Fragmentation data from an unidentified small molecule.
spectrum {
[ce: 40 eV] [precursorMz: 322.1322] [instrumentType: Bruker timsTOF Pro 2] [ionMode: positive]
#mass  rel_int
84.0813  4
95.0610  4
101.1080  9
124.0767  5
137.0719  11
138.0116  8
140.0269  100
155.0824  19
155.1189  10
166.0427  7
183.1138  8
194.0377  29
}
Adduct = [M+H]+
Precursor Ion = C16H21ClN3O2+
Fragments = 194.0377 C10H9ClNO+, 155.0824 C7H11N2O2+, 140.0269 C7H7ClN+
Formula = C16H20ClN3O2
Rdbe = 8
Smiles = C1CC(N(C)C(=O)C2CC(=O)N(c3ccccc3Cl)C2)CN1
